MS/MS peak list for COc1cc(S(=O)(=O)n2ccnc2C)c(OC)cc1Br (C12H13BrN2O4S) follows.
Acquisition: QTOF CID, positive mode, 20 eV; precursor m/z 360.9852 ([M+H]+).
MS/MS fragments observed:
Abundant (above 30% of base peak) at m/z 108.0574, 136.0519, 214.9703, 230.9651, 278.9319, 360.9850.
Less abundant (5-30%) at m/z 184.9593, 186.9759, 188.9729.
Low abundance (below 5%) at m/z 124.0523, 145.0077.
